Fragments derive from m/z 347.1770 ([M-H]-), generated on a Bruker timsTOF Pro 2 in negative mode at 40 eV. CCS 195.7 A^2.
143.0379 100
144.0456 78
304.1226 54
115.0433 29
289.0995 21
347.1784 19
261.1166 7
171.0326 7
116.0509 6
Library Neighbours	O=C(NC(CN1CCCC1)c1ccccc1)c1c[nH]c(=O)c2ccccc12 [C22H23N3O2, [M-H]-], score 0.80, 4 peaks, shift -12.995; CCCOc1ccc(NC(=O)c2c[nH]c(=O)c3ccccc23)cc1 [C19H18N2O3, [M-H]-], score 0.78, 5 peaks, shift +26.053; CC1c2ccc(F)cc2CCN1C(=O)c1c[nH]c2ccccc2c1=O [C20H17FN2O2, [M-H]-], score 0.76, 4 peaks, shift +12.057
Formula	C22H24N2O2
Fragments	304.1226 C19H16N2O2-; 144.0456 C9H6NO-; 143.0379 C9H5NO-
Smiles	CCc1ccc(C(NC(=O)c2cc3ccccc3[nH]c2=O)C(C)C)cc1
